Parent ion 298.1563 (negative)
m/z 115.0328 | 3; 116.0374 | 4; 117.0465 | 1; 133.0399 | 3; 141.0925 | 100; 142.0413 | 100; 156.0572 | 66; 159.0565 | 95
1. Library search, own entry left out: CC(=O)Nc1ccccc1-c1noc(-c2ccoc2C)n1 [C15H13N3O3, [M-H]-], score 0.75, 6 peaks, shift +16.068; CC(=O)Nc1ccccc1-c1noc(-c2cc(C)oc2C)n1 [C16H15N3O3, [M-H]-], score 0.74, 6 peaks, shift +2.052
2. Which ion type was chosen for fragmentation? [M-H]-
3. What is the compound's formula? C17H21N3O2
4. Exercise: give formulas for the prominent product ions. 156.0572 C9H6N3-, 142.0413 C8H4N3-, 133.0399 C7H5N2O-, 116.0374 C7H4N2-
5. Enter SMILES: CCC1(c2nc(-c3ccccc3NC(C)=O)no2)CCCC1
6. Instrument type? Bruker timsTOF Pro 2
7. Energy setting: 40 eV
8. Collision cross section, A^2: 175.7
